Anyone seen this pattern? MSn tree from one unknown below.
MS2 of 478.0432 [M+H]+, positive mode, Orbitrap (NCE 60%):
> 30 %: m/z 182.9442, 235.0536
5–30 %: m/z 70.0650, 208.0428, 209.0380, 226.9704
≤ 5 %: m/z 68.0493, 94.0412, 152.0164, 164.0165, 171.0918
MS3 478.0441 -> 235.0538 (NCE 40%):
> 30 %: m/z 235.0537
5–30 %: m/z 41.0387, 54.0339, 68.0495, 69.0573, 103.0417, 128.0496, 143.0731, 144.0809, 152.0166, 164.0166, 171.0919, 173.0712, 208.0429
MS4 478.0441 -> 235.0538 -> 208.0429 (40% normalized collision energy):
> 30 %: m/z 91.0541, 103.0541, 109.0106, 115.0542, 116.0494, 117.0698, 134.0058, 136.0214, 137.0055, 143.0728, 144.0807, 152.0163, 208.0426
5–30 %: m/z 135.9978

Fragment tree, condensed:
C20H21BrN3O4S+ -(C9H10BrNO2)-> C11H11N2O2S+ -(CHN)-> C10H10NO2S+
formula	C20H20BrN3O4S
smiles	O=C(OCCN1CCN(C2=NS(=O)(=O)c3ccccc32)CC1)c1ccccc1Br
